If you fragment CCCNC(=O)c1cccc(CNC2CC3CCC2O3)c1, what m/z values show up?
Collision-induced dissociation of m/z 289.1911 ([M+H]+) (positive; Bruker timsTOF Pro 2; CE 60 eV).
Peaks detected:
m/z 65.039:5 77.039:7 79.055:5 90.047:7 91.055:100 106.066:4 119.049:22 134.061:3.
